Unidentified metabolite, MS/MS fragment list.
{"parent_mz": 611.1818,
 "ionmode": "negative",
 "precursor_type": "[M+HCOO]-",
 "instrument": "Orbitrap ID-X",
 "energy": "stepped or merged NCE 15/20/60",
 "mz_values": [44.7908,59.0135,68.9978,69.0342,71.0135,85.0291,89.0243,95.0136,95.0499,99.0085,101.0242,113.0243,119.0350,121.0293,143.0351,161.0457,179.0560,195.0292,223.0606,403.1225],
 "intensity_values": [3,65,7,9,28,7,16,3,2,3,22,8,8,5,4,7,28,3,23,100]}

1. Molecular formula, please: C23H34O16
2. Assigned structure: OC1C(O)C(CO)OC(OC2OC=C(C(=O)OC)C(CC(=O)OC3OC(CO)C(O)C(O)C3O)C2=CC)C1O
3. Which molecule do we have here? Methyl glucooleoside
4. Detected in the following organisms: Syringa vulgaris, Syringa josikaea
